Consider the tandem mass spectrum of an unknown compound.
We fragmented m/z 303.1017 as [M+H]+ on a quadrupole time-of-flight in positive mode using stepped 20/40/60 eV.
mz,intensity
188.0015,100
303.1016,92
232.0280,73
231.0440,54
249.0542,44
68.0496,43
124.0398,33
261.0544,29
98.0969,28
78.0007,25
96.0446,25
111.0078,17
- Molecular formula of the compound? C12H18N2O5S
- Give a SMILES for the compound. CCC1CN(C(=O)c2ccc(S(=O)(=O)NC)o2)CCO1
